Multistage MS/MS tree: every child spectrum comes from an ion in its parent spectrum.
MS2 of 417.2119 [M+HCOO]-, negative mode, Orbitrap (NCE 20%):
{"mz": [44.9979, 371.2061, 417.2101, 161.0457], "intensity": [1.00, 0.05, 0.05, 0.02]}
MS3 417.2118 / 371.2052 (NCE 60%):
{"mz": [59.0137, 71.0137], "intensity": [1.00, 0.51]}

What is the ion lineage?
C20H33O9-, minus CH2O2 gives C19H31O7-
1. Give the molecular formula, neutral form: C19H32O7
2. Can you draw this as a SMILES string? CC(=O)C=CC1C(C)CC(OC2OC(CO)C(O)C(O)C2O)CC1(C)C
3. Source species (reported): Alangium premnifolium
